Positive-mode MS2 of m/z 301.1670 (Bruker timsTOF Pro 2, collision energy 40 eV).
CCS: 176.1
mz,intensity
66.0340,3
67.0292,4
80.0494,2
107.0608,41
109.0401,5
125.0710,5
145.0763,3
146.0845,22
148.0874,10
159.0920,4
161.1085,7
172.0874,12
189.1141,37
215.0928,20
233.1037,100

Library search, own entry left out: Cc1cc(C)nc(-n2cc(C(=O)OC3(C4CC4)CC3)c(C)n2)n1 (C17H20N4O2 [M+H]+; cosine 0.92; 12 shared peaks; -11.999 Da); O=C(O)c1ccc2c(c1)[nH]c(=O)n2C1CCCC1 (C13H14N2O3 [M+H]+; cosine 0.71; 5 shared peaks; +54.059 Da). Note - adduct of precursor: [M+H]+. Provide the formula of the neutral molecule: C16H20N4O2. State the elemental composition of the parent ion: C16H21N4O2+. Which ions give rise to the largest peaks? 233.1037 C11H13N4O2+; 215.0928 C11H11N4O+; 189.1141 C10H13N4+; 172.0874 C10H10N3+; 146.0845 C9H10N2+; 125.0710 C6H9N2O+; 109.0401 C5H5N2O+; 107.0608 C6H7N2+. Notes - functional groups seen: ester, pyrazole, pyrimidine. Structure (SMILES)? Cc1cc(C)nc(-n2cc(C(=O)OC3CCCC3)c(C)n2)n1. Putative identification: cyclopentyl 1-(4,6-dimethylpyrimidin-2-yl)-3-methyl-1H-pyrazole-4-carboxylate.
